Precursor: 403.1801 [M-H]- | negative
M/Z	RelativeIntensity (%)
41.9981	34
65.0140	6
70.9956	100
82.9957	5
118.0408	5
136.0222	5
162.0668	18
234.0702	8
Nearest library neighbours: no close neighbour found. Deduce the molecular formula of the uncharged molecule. C20H28N4O3S. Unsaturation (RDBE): 9. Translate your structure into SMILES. Cc1nc(-c2c(C)c(C)nn(C)c2=O)sc1C(=O)NCC(O)C1CCCCC1. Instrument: Orbitrap ID-X. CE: NCE 60%.
